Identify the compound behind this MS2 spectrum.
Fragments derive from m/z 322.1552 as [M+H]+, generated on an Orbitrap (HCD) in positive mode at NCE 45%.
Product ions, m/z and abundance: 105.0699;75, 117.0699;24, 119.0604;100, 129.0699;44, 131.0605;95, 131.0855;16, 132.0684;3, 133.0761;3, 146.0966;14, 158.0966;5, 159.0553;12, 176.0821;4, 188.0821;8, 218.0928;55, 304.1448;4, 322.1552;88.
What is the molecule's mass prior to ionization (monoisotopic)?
321.1477
Identify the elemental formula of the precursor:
C19H20N3O2+
Assign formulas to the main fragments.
131.0605 C8H7N2+; 119.0604 C7H7N2+; 105.0699 C8H9+
Which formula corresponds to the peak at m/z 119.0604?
C7H7N2+
Which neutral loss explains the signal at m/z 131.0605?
C11H13NO2
Determine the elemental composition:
C19H19N3O2
Calc. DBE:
12
Substructure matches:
amide; benzene ring; imidazole
Resolved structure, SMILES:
O=C(Cn1cnc2ccccc21)NCC1Cc2ccccc2CO1
